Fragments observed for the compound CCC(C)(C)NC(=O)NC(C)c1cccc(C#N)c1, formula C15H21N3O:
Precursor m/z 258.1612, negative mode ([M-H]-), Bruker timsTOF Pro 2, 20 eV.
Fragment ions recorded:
idx;peak_mz;intensity (%);Annotation
1;102.0355;100;C7H4N-
2;145.0772;31;C9H9N2-
3;156.0340;7;C9H4N2O-
4;171.0572;21;C10H7N2O-
5;258.1620;18;C15H20N3O-
CCS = 167.7
